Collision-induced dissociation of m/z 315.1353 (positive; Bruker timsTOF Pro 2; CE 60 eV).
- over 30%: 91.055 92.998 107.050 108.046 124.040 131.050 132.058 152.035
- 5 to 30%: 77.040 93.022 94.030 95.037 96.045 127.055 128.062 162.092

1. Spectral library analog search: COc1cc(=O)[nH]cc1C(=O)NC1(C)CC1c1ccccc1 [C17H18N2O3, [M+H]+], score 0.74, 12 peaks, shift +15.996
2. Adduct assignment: [M+H]+
3. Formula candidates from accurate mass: C12H21F3N2O2S (+1.4 ppm), C10H24ClN4O3P (+1.8 ppm), C10H18N8O2S (+2.2 ppm), C17H18N2O4 (+4.4 ppm); 48 CHNOPSFCl formulas within 10 ppm
4. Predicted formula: C17H18N2O4
5. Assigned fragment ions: 124.040 C6H6NO2+, 107.050 C7H7O+, 91.055 C7H7+
6. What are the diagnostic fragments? 91.055 = benzyl/tropylium, 77.040 = phenyl
7. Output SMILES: COc1cc(=O)[nH]cc1C(=O)N1CCCC1c1ccc(O)cc1
8. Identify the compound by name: 5-[2-(4-hydroxyphenyl)pyrrolidine-1-carbonyl]-4-methoxy-1,2-dihydropyridin-2-one
